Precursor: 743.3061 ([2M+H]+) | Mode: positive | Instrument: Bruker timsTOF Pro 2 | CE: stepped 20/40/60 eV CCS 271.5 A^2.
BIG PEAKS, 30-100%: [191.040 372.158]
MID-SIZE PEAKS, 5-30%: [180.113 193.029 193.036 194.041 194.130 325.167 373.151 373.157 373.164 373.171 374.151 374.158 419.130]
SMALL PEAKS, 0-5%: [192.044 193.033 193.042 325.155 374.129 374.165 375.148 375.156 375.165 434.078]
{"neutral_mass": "371.1513", "formula": "C19H22ClN5O", "fragments": "372.158 C19H23ClN5O+; 180.113 C9H14N3O+", "groups": "tertiary amine, benzene ring, piperazine, pyrazole, aryl chloride", "smiles": "Cc1cc(CN2CCN(Cc3cnn(-c4ccc(Cl)cc4)c3)CC2)no1"}
